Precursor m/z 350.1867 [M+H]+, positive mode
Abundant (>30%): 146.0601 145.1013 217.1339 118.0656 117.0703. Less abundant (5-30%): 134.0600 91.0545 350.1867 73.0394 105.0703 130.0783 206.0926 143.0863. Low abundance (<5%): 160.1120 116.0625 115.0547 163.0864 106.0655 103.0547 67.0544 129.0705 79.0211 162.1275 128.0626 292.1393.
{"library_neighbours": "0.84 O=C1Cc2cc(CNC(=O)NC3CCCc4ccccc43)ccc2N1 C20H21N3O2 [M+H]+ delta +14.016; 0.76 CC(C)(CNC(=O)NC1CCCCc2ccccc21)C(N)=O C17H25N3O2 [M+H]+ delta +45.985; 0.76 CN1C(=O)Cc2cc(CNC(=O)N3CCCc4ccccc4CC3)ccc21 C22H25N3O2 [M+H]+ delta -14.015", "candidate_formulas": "C14H28F4NO2P (+0.1 ppm), C21H23N3O2 (+1.1 ppm), C13H27N5O4S (+3.0 ppm), C16H24ClN7 (+3.6 ppm), C20H28ClNO2 (-4.1 ppm); 21 CHNOPSFCl formulas within 5 ppm", "formula": "C21H23N3O2", "precursor_ion": "C21H24N3O2+", "smiles": "O=C1Cc2cc(CNC(=O)NC3CCCCc4ccccc43)ccc2N1", "instrument": "Orbitrap ID-X", "collision_energy": "stepped or merged NCE 15/20/60"}
